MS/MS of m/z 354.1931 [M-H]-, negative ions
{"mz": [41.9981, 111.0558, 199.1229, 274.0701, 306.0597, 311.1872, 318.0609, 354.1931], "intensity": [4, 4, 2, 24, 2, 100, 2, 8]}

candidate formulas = C16H29ClF3N3 (+0.5 ppm), C19H25N5O2 (-1.3 ppm), C14H28F3N5S (-3.9 ppm); 17 CHNOPSFCl formulas within 5 ppm
formula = C19H25N5O2
precursor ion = C19H24N5O2-
fragments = 311.1872 C18H23N4O-; 111.0558 C5H7N2O-; 41.9981 CNO-
neutral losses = CHNO (isocyanic acid) to 311.1872
smiles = c1(-n2cc(C(=O)NC3CCN(C(N)=O)C3)c(C(C)(C)C)n2)ccccc1
instrument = Orbitrap ID-X
collision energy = NCE 20
